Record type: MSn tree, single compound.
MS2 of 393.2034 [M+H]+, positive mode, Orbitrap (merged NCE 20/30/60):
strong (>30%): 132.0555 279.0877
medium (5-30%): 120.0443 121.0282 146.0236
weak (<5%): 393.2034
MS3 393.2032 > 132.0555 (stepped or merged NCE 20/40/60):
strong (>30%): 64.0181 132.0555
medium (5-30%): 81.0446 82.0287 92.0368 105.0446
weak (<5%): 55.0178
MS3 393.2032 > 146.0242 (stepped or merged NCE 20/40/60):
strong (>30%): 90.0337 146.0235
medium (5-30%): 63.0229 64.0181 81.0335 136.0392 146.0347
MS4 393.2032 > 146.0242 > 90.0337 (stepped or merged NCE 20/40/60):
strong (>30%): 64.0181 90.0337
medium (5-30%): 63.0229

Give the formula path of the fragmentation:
C21H25N6O2+ -(C14H19N3O2)-> C7H6N3+
C21H25N6O2+ -(C13H21N5)-> C8H4NO2+ -(C2O2)-> C6H4N+
Q: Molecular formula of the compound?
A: C21H24N6O2
Q: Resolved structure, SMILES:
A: CCN1CCN(C(=O)c2ccc(NC(=O)c3nc(C)nc4[nH]ccc34)cc2)CC1
